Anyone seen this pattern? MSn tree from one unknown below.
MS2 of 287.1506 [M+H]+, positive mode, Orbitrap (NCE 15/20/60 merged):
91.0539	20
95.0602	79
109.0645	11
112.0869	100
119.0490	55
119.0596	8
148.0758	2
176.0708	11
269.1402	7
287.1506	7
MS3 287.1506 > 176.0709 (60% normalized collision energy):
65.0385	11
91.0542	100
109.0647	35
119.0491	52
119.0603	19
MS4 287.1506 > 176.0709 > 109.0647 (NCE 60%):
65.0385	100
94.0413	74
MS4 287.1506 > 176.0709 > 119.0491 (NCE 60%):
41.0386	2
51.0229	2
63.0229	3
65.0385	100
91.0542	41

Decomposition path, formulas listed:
C15H19N4O2+ -(C5H9N3)-> C10H10NO2+ -(C2H3NO)-> C8H7O+
Formula	C15H18N4O2
Smiles	Cc1ccc(C(=O)NCC(=O)NCc2ccn(C)n2)cc1
